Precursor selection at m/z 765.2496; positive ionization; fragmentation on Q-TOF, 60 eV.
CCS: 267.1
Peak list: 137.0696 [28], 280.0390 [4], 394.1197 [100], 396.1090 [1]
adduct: [2M+Na]+
neutral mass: 371.1304
formula: C19H21N3O3S
groups: amide; lactam; benzene ring; thiophene
smiles: CCc1ccc(C(=O)Nc2sccc2C(=O)N2CCNC(=O)CC2)cc1
name: 4-ethyl-N-[3-(5-oxo-1,4-diazepane-1-carbonyl)thiophen-2-yl]benzamide
